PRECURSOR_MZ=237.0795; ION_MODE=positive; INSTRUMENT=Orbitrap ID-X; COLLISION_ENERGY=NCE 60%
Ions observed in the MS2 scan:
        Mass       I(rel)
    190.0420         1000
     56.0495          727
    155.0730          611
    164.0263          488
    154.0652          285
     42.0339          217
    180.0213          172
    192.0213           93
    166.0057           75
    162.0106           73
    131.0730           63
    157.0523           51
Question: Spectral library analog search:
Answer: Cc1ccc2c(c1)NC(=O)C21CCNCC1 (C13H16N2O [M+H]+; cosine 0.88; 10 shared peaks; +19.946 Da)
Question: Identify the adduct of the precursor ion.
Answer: [M+H]+
Question: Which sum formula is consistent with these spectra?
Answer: C12H13ClN2O
Question: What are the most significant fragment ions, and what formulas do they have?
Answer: 192.0213 C10H7ClNO+, 190.0420 C11H9ClN+, 180.0213 C9H7ClNO+, 164.0263 C9H7ClN+, 155.0730 C11H9N+, 154.0652 C11H8N+, 56.0495 C3H6N+, 42.0339 C2H4N+
Question: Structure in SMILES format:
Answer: O=C1Nc2cc(Cl)ccc2C12CCNCC2
